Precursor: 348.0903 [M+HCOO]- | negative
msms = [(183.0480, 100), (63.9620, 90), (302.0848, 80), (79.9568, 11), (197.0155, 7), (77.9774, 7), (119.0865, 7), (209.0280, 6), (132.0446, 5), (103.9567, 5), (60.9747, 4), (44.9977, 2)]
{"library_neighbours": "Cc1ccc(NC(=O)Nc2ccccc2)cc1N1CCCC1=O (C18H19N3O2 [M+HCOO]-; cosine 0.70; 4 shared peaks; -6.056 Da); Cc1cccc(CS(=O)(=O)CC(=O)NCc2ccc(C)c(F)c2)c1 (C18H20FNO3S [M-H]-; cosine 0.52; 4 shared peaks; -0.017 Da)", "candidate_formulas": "C17H10FN5 (+0.2 ppm), C16H17NO3S (-2.7 ppm), C9H17N7OS2 (-5.0 ppm); 23 CHNOPSFCl formulas within 5 ppm", "formula": "C16H17NO3S", "fragments": "302.0848 C16H16NO3S-, 197.0155 C8H7NO3S-, 183.0480 C9H11O2S-, 79.9568 O3S-, 63.9620 O2S-", "rdbe": "9", "groups": "amide; sulfone; benzene ring", "smiles": "c1cc(C)ccc1CS(=O)(=O)CC(=O)Nc1ccccc1", "instrument": "Orbitrap ID-X", "collision_energy": "NCE 20/30/60 merged"}
